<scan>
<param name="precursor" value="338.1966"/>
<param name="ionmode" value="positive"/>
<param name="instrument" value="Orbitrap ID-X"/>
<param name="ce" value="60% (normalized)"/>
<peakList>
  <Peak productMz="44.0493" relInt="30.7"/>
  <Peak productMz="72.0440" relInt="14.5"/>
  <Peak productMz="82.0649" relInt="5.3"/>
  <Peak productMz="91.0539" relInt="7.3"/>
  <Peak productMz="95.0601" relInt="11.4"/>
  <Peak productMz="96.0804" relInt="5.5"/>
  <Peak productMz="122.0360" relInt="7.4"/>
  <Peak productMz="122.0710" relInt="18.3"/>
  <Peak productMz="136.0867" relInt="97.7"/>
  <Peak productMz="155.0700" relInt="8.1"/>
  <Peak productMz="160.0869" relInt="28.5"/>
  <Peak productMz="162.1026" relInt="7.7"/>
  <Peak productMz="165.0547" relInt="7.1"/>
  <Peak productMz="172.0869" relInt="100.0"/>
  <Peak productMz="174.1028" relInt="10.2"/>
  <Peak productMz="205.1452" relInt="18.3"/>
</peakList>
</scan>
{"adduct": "[M+H]+", "formula": "C19H23N5O", "smiles": "Cc1ccnc(N2CC3CN(C(=O)Nc4ccccc4C)CC3C2)n1"}
